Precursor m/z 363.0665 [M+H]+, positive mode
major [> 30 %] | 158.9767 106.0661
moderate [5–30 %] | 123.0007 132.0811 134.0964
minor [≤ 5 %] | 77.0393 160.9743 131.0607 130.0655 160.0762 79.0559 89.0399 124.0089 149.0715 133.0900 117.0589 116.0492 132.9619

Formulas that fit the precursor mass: C12H13F2N4O5P (+0.2 ppm), C18H16Cl2N2O2 (+0.9 ppm), C11H17F3N2O4S2 (+2.9 ppm), C13H16Cl2F4N2O (+4.5 ppm), C18H11N4O3P (+6.5 ppm); 155 CHNOPSFCl formulas within 10 ppm. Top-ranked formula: C18H16Cl2N2O2. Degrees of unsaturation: 11. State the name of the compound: 1-[2-(3,4-dichlorophenyl)acetyl]-1,2,3,4-tetrahydroquinoline-5-carboxamide. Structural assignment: NC(=O)c1cccc2c1CCCN2C(=O)Cc1ccc(Cl)c(Cl)c1. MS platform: Bruker timsTOF Pro 2. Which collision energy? 60 eV. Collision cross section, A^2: 251.3.
